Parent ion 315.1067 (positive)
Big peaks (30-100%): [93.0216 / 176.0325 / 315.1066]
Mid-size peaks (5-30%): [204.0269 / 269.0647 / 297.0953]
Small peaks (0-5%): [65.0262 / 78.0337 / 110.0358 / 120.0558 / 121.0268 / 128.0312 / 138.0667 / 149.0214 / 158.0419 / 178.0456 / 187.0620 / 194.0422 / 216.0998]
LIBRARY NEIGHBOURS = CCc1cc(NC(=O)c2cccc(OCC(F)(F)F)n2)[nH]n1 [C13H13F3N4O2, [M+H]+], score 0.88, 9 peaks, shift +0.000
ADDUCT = [M+H]+
NEUTRAL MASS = 314.0991
FORMULA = C13H13F3N4O2
PRECURSOR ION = C13H14F3N4O2+
FRAGMENTS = 297.0953 C13H12F3N4O+; 204.0269 C8H5F3NO2+; 176.0325 C7H5F3NO+
NEUTRAL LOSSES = H2O (water) to 297.0953
GROUPS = amide; pyridine; pyrazole; trifluoromethyl
SMILES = CCn1cc(NC(=O)c2cccc(OCC(F)(F)F)n2)cn1
INSTRUMENT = Bruker timsTOF Pro 2
COLLISION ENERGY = stepped 20/40/60 eV
CCS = 170.5
